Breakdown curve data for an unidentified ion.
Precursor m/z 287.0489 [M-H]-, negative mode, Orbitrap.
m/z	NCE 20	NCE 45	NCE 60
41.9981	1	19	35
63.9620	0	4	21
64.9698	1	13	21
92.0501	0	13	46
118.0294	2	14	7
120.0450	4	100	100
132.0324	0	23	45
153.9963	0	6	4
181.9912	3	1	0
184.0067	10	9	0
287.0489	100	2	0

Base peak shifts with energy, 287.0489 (C14H11N2O3S-) first, then 120.0450 (C7H6NO-) at the top of the ramp.
For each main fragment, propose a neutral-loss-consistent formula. 184.0067 C7H6NO3S-; 132.0324 C7H4N2O-; 120.0450 C7H6NO-; 118.0294 C7H4NO-; 92.0501 C6H6N-; 64.9698 HO2S-; 63.9620 O2S-; 41.9981 CNO-
Neutral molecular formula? C14H12N2O3S
Output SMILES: N1C(=O)N(Cc2ccccc2)S(=O)(=O)c2ccccc21
